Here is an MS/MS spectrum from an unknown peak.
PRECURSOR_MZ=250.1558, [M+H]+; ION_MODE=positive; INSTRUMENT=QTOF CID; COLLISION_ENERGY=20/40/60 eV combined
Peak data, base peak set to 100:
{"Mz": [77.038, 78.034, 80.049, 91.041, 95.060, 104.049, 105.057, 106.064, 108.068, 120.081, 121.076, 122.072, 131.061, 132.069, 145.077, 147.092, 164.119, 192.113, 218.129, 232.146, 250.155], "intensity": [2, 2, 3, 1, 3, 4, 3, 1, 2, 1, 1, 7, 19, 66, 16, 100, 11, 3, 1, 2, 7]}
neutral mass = 249.1477
precursor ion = C13H20N3O2+
fragments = 164.119 C9H14N3+; 147.092 C9H11N2+; 145.077 C9H9N2+; 132.069 C8H8N2+; 131.061 C8H7N2+
formula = C13H19N3O2
rdbe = 6
groups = amide; methoxy; pyrimidine
smiles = COCCC(=O)NC(c1nccc(C)n1)C1CC1
